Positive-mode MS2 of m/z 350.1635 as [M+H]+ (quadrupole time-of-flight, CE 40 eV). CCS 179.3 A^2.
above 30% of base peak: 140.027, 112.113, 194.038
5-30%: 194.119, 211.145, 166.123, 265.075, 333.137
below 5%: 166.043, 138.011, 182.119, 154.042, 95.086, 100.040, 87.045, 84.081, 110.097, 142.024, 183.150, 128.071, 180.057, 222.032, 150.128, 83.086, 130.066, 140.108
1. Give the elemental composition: C18H24ClN3O2
2. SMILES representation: CC(N)C1CCCN(C(=O)C2CC(=O)N(c3ccccc3Cl)C2)C1
